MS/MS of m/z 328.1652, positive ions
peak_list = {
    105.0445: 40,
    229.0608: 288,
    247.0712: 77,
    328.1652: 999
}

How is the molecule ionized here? [M+H]+. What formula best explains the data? C18H21N3O3. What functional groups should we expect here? amide; methoxy; benzene ring; piperidine. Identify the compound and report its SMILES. COc1cc(=O)n(-c2ccccc2)nc1C(=O)N1CCC(C)CC1. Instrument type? Orbitrap ID-X. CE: NCE 20.
